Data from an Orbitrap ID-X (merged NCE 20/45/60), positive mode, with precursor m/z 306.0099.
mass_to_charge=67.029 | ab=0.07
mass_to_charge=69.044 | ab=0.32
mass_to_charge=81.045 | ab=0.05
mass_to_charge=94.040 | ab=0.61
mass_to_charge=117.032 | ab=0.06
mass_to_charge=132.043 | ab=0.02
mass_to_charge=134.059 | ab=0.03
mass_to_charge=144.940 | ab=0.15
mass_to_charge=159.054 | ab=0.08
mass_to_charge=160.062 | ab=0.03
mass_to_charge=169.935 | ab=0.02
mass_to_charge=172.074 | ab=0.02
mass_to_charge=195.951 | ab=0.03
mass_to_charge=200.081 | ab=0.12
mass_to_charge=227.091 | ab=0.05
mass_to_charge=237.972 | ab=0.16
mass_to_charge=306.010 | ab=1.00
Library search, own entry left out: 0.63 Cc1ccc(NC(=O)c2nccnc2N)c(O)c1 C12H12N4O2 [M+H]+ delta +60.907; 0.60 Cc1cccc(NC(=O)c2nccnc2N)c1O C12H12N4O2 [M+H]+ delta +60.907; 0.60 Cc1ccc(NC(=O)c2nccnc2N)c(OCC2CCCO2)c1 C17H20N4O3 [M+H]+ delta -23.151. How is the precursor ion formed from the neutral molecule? [M+H]+. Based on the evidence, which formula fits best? C10H8BrN7. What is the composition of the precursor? C10H9BrN7+. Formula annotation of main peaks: 237.972 C7H5BrN5+, 159.054 C7H5N5+, 69.044 C3H5N2+. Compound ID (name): Taminadenant. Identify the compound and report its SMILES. Nc1nc(-n2cccn2)nc(-n2cccn2)c1Br.
